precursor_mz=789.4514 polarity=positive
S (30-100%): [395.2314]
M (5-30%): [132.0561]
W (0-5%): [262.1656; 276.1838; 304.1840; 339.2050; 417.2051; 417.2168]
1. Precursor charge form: [2M+H]+
2. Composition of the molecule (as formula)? C20H26N8O
3. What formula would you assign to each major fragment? 395.2314 C20H27N8O+, 132.0561 C7H6N3+
4. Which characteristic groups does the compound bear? amide; secondary amine; pyrrolidine; pyrazole; pyrimidine
5. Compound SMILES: Cc1nc(C(=O)N(C)C)nc(N2CCC(NCc3cnn4ncccc34)C2)c1C
6. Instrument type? Bruker timsTOF Pro 2
7. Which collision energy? 20/40/60 eV combined
8. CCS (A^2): 262.8
